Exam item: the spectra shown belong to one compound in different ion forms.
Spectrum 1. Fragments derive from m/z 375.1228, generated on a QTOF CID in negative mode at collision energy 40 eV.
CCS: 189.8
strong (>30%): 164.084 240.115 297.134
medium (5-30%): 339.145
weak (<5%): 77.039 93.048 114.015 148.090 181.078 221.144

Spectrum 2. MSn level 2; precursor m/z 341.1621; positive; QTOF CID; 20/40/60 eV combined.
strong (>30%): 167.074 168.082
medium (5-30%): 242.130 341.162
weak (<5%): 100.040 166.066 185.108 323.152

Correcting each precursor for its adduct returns 340.1534 from 375.1228 as [M+Cl]-, 340.1548 from 341.1621 as [M+H]+.
Q: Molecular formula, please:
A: C18H20N4O3
Q: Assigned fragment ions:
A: from the [M+Cl]- precursor, 339.145 C18H19N4O3-; 297.134 C16H17N4O2-; 240.115 C14H14N3O-; 164.084 C8H10N3O-; 77.039 C6H5-
Q: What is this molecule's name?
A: 2-acetamido-N-({[phenyl(pyridin-2-yl)methyl]carbamoyl}methyl)acetamide
Q: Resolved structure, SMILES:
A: CC(=O)NCC(=O)NCC(=O)NC(c1ccccc1)c1ccccn1
